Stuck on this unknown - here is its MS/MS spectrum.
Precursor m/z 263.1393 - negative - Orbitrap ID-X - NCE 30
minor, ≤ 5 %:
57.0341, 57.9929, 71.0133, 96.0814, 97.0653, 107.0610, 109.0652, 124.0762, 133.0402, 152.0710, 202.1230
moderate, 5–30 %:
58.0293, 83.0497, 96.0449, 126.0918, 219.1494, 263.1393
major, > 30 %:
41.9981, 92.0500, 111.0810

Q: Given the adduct [M-H]-, what is the neutral mass? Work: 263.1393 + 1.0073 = 264.1466 Da.
At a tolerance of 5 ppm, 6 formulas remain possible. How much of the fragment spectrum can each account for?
C9H21ClN6O +0.1 ppm, 72%
C8H21N6O2P +0.8 ppm, 96%
C7H17FN8O2 +2.8 ppm, 96%
C14H20N2O3 -3.1 ppm, 100%
best_formula=C14H20N2O3 ppm_error=-3.1 rdbe=6
Observed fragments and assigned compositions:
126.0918 C7H12NO-, loss of C7H7NO2
111.0810 C7H11O-, loss of C7H8N2O2
96.0449 C5H6NO-, loss of C9H13NO2
92.0500 C6H6N-, loss of C8H13NO3
41.9981 CNO-, loss of C13H19NO2; cyanate
Candidate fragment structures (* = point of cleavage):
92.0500 *Nc1ccccc1
The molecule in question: Vorinostat (C14H20N2O3), SMILES O=C(CCCCCCC(=O)Nc1ccccc1)NO.
NP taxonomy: Amino acids and Peptides > Small peptides > Dipeptides
